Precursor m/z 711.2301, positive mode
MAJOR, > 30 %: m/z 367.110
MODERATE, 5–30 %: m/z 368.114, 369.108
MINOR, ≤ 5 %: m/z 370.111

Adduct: [2M+Na]+
Formula: C18H20N2O3S
Instrument: Bruker timsTOF Pro 2
Collision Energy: 20 eV
Ccs: 251.8
